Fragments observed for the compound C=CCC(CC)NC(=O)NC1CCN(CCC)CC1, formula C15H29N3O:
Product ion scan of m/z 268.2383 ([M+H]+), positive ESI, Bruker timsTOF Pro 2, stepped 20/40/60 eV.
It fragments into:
<peaks>
72.0811:22
84.0811:131
98.0966:69
124.1125:32
126.1281:1000
143.1547:347
169.1340:421
268.2391:606
</peaks>
